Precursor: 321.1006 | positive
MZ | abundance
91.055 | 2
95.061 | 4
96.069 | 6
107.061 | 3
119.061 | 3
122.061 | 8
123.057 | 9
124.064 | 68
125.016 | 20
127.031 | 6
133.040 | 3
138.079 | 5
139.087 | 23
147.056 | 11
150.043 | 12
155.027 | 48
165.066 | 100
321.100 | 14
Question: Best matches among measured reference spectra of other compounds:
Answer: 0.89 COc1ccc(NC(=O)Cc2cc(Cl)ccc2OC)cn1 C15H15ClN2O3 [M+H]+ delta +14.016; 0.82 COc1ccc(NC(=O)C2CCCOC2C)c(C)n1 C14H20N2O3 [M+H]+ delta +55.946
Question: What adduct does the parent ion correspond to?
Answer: [M+H]+
Question: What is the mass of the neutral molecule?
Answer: 320.0928
Question: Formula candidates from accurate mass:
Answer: C16H17ClN2O3 (+1.7 ppm), C8H22Cl2N6OS (-6.1 ppm), C9H14ClFN8O2 (+6.5 ppm), C11H15ClF2N6O (-9.6 ppm); 74 CHNOPSFCl formulas within 10 ppm
Question: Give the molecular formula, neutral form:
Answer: C16H17ClN2O3
Question: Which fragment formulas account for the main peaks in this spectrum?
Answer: 165.066 C8H9N2O2+, 155.027 C8H8ClO+, 150.043 C7H6N2O2+, 147.056 C8H7N2O+, 139.087 C7H11N2O+, 125.016 C7H6Cl+, 124.064 C6H8N2O+, 122.061 C7H8NO+
Question: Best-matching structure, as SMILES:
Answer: c1cc(OC)nc(C)c1NC(=O)Cc1c(Cl)cccc1OC
Question: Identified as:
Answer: 2-(2-chloro-6-methoxyphenyl)-N-(6-methoxy-2-methylpyridin-3-yl)acetamide
Question: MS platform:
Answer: Bruker timsTOF Pro 2
Question: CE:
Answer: 40 eV
Question: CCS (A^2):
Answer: 173.5
